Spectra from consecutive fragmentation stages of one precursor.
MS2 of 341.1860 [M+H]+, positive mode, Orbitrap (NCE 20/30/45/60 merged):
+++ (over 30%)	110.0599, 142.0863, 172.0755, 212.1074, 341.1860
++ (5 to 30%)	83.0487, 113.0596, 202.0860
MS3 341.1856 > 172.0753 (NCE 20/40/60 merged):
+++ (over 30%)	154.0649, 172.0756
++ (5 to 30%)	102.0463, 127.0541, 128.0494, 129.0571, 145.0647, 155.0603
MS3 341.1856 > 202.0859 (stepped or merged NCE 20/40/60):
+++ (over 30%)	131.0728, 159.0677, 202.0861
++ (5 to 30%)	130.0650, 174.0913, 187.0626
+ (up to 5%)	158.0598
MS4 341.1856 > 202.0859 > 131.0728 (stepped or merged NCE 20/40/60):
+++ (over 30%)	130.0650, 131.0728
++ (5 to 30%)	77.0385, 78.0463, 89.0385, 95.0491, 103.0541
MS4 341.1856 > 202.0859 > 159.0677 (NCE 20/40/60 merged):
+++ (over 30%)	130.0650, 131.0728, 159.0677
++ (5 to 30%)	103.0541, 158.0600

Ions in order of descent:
C20H25N2O3+ -(C9H15NO2)-> C11H10NO+
C20H25N2O3+ -(C8H13NO)-> C12H12NO2+ -(C3H3O2)-> C9H9N+
C20H25N2O3+ -(C8H13NO)-> C12H12NO2+ -(C2H3O)-> C10H9NO+
formula: C20H24N2O3
smiles: COCC1(C(=O)Nc2ccc(Oc3ccc(C)cc3)cc2)CCNC1
